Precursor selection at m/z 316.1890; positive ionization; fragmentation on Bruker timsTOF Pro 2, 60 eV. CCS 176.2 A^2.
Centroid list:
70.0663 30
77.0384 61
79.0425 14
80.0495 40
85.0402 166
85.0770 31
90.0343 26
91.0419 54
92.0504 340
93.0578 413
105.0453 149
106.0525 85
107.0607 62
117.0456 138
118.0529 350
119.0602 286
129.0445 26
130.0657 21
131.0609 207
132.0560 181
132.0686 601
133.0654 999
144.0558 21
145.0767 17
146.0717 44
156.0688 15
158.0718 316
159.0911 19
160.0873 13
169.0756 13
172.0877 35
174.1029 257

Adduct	[M+H]+
Candidate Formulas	C15H21N7O (+3.1 ppm), C11H26FN3O6 (+3.7 ppm), C17H30ClNS (+9.4 ppm); 21 CHNOPSFCl formulas within 10 ppm
Formula	C15H21N7O
Fragments	119.0602 C7H7N2+, 105.0453 C6H5N2+, 93.0578 C6H7N+, 92.0504 C6H6N+, 85.0402 C3H5N2O+
Smiles	CCC(Nc1nnnn1-c1ccccc1)C(=O)N1CCC(N)C1
